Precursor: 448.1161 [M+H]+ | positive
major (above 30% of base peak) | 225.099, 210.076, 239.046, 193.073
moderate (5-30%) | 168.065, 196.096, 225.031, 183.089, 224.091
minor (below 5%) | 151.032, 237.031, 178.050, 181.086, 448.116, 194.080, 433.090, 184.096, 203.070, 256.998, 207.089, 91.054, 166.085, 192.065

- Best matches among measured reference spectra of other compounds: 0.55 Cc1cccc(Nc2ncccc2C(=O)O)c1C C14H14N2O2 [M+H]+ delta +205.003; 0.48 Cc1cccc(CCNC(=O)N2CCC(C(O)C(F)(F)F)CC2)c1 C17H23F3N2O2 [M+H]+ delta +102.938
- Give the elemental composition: C22H22ClNO7
- Key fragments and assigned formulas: 239.046 C12H12ClO3+; 225.099 C11H15NO4+; 225.031 C11H10ClO3+; 210.076 C10H12NO4+; 196.096 C10H14NO3+; 193.073 C10H11NO3+; 183.089 C9H13NO3+; 168.065 C8H10NO3+
- What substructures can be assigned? amide, methoxy, benzene ring, aryl chloride
- Structure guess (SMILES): COc1cc(NC(=O)COc2cc3oc(=O)c(C)c(C)c3cc2Cl)cc(OC)c1OC
- MS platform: Orbitrap ID-X
- Which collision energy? 30% (normalized)
